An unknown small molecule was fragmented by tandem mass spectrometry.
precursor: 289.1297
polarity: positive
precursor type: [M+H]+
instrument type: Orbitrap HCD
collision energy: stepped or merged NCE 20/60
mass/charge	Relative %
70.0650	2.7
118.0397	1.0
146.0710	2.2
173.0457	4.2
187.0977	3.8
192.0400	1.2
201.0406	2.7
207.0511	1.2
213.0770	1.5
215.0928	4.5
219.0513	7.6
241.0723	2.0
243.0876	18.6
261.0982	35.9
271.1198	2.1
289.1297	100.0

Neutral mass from [M+H]+: 289.1297 - 1.0073 = 288.1224 Da.
The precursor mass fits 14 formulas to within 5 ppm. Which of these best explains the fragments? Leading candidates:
C14H16N4O3 +0.6 ppm, 95%
C10H21FO8 +1.3 ppm, 82%
C12H18F2N4S +1.4 ppm, 57%
C14H24O2S2 +2.3 ppm, 83%
C11H20ClF3N2O +2.8 ppm, 68%
Checked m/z 187.0977 again - fits C10H11N4+ under C14H16N4O3, nothing fits under C14H24O2S2.
Consensus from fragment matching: C14H16N4O3 (+0.6 ppm error, RDBE 9).
Explaining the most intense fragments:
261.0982 C12H13N4O3+, loss of ethylene (C2H4)
243.0876 C12H11N4O2+, loss of C2H6O
219.0513 C9H7N4O3+, loss of C5H10
215.0928 C11H11N4O+, loss of C3H6O2
187.0977 C10H11N4+, loss of C4H6O3
173.0457 C8H5N4O+, loss of C6H12O2
Solution: piromidic acid (C14H16N4O3), SMILES OC(=O)c1cn(CC)c2nc(N3CCCC3)ncc2c1=O.
What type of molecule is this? Pyridopyrimidines
